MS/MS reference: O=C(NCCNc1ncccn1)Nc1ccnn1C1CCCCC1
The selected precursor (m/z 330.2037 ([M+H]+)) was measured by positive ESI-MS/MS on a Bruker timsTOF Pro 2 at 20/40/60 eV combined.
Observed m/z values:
BEGIN PEAKS
m/z 80.051 intensité 4
m/z 81.044 intensité 3
m/z 82.041 intensité 4
m/z 83.087 intensité 11
m/z 95.061 intensité 5
m/z 110.035 intensité 98
m/z 122.072 intensité 100
m/z 139.098 intensité 70
m/z 165.076 intensité 4
m/z 192.115 intensité 90
END PEAKS
Ion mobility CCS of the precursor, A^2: 184.3
